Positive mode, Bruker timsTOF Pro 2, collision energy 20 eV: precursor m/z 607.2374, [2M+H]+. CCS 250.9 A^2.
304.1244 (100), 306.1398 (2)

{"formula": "C14H17N5OS"}
